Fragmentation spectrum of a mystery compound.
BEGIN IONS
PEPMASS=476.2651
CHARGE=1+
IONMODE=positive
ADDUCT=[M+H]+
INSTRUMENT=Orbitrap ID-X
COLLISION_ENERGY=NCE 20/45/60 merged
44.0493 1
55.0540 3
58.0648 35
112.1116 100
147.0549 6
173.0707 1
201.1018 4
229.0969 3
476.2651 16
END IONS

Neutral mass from [M+H]+: 476.2651 - 1.0073 = 475.2578 Da.
Against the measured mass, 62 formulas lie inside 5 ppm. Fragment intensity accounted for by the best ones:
C23H37F3N3O2P +0.6 ppm, 98%
C22H34ClN9O +0.7 ppm, 100%
C21H34N9O2P +1.1 ppm, 100%
C27H33N5O3 -1.1 ppm, 100%
C22H33F4N5O2 +1.7 ppm, 98%
Result: C27H33N5O3 (-1.1 ppm, RDBE 14). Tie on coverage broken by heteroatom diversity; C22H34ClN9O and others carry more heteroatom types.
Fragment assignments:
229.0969 C13H13N2O2+, loss of C14H21N3O
201.1018 C12H13N2O+, loss of C15H21N3O2
147.0549 C8H7N2O+, loss of C19H27N3O2
112.1116 C7H14N+, loss of C20H20N4O3
58.0648 C3H8N+, loss of C24H26N4O3
55.0540 C4H7+, loss of C23H27N5O3
Here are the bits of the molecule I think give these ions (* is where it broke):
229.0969 *C(=O)C1CCN(c2nc3ccccc3o2)CC1
201.1018 *C1CCN(c2nc3ccccc3o2)CC1
112.1116 *CN1CCCCCC1
The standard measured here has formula C27H33N5O3 and structure O=C(CN1CCCCCC1)Nc1cccc(NC(=O)C2CCN(c3nc4ccccc4o3)CC2)c1.
Isomers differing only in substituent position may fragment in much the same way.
